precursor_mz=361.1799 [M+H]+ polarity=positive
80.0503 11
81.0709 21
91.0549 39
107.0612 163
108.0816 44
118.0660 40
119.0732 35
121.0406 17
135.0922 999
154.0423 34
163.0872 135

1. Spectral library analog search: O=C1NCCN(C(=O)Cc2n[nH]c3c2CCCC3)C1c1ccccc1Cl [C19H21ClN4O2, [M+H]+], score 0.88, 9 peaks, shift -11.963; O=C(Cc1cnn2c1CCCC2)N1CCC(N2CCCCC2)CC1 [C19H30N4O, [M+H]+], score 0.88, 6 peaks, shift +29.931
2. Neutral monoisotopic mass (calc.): 360.1717
3. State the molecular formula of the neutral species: C19H25ClN4O
4. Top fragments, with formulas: 163.0872 C9H11N2O+; 154.0423 C8H9ClN+; 135.0922 C8H11N2+; 119.0732 C8H9N+; 118.0660 C8H8N+; 107.0612 C6H7N2+; 91.0549 C7H7+
5. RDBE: 9
6. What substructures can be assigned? amide, tertiary amine, benzene ring, pyrazole, aryl chloride
7. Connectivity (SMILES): CN(C)C(CNC(=O)Cc1n[nH]c2c1CCCC2)c1ccccc1Cl
8. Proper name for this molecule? N-[2-(2-chlorophenyl)-2-(dimethylamino)ethyl]-2-(4,5,6,7-tetrahydro-1H-indazol-3-yl)acetamide
9. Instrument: Bruker timsTOF Pro 2
10. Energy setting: 60 eV
11. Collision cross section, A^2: 190.5
